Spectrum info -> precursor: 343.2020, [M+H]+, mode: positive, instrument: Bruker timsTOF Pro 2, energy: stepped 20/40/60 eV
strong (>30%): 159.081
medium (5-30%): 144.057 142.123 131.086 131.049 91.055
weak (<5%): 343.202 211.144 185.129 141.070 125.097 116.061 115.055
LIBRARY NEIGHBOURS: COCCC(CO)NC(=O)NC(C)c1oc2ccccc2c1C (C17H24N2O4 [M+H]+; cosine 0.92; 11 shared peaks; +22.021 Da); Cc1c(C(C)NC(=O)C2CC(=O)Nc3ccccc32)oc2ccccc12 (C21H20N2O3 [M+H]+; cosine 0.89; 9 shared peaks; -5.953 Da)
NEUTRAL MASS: 342.1943
FORMULA: C20H26N2O3
FRAGMENTS: 185.129 C9H17N2O2+, 159.081 C11H11O+, 144.057 C10H8O+, 142.123 C8H16NO+, 131.086 C10H11+, 131.049 C9H7O+, 116.061 C9H8+, 91.055 C7H7+
SMILES: Cc1c(C(C)NC(=O)NC2CCCC3OCCC23)oc2ccccc12
